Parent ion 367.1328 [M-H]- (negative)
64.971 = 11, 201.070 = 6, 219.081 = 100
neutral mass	368.1406
formula	C17H24N2O5S
fragments	219.081 C8H15N2O3S-; 201.070 C8H13N2O2S-; 64.971 HO2S-
smiles	Cc1cc(C(=O)O)cc(S(=O)(=O)NCC2(N3CCOCC3)CC2)c1C
instrument	Bruker timsTOF Pro 2
collision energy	40 eV
ccs	186.7
